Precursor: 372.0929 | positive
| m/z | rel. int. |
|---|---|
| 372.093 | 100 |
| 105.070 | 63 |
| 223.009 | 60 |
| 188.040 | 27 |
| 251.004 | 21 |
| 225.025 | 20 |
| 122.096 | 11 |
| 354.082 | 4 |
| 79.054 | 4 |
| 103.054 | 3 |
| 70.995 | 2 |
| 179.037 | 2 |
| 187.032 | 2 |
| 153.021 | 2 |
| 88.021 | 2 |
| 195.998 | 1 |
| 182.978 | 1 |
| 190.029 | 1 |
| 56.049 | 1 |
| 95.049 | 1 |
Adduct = [M+H]+
Formula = C19H18ClN3OS
Smiles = O=C(Cc1csc(Nc2cccc(Cl)c2)n1)NCCc1ccccc1
Instrument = Orbitrap ID-X
Collision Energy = stepped or merged NCE 20/30/60
